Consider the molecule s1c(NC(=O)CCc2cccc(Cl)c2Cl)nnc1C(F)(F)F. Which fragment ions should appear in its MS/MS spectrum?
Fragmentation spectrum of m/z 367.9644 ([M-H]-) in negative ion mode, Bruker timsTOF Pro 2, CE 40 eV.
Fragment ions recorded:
30-100%: 240.9941 167.9855 109.0018 | 5-30%: 367.9651 205.0174 191.9851 | 0-5%: 178.0059 112.9678 331.9859
